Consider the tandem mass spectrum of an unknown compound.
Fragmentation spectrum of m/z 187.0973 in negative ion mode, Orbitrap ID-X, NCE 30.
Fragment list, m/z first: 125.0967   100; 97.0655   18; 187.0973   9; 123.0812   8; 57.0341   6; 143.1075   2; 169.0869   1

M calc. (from [M-H]-): 187.0973 + 1.0073 = 188.1046 Da
Candidate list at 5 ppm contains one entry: C9H16O4 (-1.5 ppm, RDBE 2).
Consistent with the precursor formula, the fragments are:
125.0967 C8H13O-, loss of CH2O3
123.0812 C8H11O-, loss of CH4O3
97.0655 C6H9O-, loss of C3H6O3
57.0341 C3H5O-, loss of C6H10O3
Annotated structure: azelaic acid (C9H16O4), O=C(O)CCCCCCCC(=O)O
Classification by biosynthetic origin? Fatty acids > Fatty Acids and Conjugates > Dicarboxylic acids
Taxa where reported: Homo sapiens, Fritillaria monantha, Fritillaria hupehensis
